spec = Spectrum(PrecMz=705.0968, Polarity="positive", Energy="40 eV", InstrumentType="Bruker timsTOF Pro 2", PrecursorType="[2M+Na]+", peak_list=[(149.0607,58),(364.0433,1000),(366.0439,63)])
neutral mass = 341.0533
formula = C15H13F2NO4S
smiles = O=S(=O)(NCc1ccc2c(c1)OCCO2)c1c(F)cccc1F
name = N-[(2,3-dihydro-1,4-benzodioxin-6-yl)methyl]-2,6-difluorobenzene-1-sulfonamide
